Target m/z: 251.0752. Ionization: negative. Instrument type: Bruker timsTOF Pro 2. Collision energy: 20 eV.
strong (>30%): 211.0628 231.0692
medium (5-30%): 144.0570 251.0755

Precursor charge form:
[M-H]-
Which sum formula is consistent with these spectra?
C11H10F2N4O
Suggested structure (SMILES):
O=C(NCC(F)F)c1cc(-c2ccncc2)[nH]n1
